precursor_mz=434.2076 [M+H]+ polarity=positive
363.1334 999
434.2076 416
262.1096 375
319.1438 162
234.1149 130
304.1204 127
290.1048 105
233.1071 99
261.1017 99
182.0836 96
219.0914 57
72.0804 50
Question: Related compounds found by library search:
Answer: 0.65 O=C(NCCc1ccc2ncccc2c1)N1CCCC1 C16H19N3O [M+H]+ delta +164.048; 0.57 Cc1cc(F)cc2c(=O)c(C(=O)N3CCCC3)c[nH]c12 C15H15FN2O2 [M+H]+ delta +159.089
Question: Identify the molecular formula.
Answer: C25H27N3O4
Question: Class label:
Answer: Camptothecins
Question: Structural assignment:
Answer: CCC1(O)C(=O)OCc2c1cc1n(c2=O)Cc2c-1nc1ccccc1c2CCNC(C)C
Question: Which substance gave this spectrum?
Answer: Belotecan
Question: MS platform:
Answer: Orbitrap ID-X, MSn scans merged into one pseudo-MS2
Question: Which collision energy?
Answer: stepped or merged NCE 20/30/40/60
